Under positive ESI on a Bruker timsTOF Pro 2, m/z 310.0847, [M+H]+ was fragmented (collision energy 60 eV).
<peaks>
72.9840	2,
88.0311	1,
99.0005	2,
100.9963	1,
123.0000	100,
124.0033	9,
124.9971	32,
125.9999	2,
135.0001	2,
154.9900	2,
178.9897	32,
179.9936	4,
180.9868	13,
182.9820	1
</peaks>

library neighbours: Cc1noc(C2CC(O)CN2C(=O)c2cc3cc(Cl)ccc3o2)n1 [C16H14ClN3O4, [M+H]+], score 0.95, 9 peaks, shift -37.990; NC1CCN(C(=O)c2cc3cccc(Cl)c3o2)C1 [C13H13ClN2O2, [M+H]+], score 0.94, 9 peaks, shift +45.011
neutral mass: 309.0768
formula: C15H16ClNO4
fragments: 178.9897 C9H4ClO2+; 123.0000 C7H4Cl+
smiles: O=C(c1oc2ccccc2c1Cl)N1CCCC(O)(CO)C1
